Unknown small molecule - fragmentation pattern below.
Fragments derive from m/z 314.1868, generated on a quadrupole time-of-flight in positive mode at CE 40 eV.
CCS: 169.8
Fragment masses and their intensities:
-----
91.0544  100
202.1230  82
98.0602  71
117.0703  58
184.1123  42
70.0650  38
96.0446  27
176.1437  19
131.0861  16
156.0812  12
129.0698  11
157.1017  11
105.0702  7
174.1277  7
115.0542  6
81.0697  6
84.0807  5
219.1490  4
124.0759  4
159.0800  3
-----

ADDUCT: [M+H]+
NEUTRAL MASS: 313.1790
PRECURSOR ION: C18H24N3O2+
FRAGMENTS: 202.1230 C13H16NO+; 98.0602 C5H8NO+; 91.0544 C7H7+
DIAGNOSTIC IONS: 91.0544 = benzyl/tropylium, 70.0650 = pyrrolinium (proline/pyrrolidine immonium)
FORMULA: C18H23N3O2
RDBE: 9
GROUPS: urea, benzene ring, pyrrolidine
SMILES: c1ccccc1CCC1CCCN1C(=O)NCc1ncoc1C
